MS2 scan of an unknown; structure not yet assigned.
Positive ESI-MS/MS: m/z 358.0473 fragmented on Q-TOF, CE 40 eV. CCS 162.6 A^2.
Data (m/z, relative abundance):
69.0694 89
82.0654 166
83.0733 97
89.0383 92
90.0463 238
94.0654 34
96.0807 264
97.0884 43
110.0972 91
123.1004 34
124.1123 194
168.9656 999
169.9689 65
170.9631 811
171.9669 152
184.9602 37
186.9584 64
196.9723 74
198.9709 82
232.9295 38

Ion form [M+H]+; neutral M computed as 358.0473 - 1.0073 = 357.0400.
Allowing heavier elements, C15H20BrNO2S fits at +0.6 ppm (RDBE 6).
Assigned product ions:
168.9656 C7H6Br+, loss of C8H15NO2S
124.1123 C8H14N+, loss of C7H7BrO2S
96.0807 C6H10N+, loss of C9H11BrO2S
90.0463 C7H6+, loss of C8H15BrNO2S
89.0383 C7H5+, loss of C8H16BrNO2S
83.0733 C5H9N+, loss of C10H12BrO2S
82.0654 C5H8N+, loss of C10H13BrO2S
Observed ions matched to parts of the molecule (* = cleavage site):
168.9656 *c1ccc(C)cc1Br
124.1123 *N(C1CC1)C(C)C1CC1
90.0463 *c1ccc(C)cc1*
89.0383 *c1ccc(C)cc1*
Annotation: Cc1ccc(S(=O)(=O)N(C2CC2)C(C)C2CC2)c(Br)c1, C15H20BrNO2S
The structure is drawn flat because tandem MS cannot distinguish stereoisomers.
